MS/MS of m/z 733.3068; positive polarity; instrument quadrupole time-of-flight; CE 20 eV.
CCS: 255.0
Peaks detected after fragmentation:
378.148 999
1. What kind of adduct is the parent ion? [2M+Na]+
2. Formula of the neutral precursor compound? C21H22FNO3
